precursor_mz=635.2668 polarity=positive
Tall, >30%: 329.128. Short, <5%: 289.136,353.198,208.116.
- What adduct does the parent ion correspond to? [2M+Na]+
- Neutral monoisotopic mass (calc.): 306.1380
- Give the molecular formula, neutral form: C16H19FN2O3
- Instrument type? Bruker timsTOF Pro 2
- CE: 40 eV
- CCS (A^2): 249.0
